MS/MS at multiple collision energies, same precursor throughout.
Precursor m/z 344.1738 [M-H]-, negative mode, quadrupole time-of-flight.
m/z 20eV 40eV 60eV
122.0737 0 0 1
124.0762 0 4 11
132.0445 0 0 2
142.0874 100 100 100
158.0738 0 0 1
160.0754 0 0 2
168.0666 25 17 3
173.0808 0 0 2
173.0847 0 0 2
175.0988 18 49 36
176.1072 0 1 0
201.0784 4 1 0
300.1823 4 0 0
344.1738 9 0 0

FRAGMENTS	175.0988 C9H11N4-, 168.0666 C8H10NO3-, 142.0874 C7H12NO2-, 124.0762 C7H10NO-
FORMULA	C17H23N5O3
SMILES	CC(C)c1nnc2ccc(NC(=O)NC3CCC(C(=O)O)CC3)cn12
